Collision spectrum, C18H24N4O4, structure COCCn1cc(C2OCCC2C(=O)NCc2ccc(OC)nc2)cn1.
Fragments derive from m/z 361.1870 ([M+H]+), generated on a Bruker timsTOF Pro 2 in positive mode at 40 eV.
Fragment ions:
**big peaks (>30%)** 122.0607
**mid-size peaks (5-30%)** 165.0667 197.1294 94.0653
**small peaks (<5%)** 147.0924 165.1026 179.1184 121.0765
CCS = 179.4
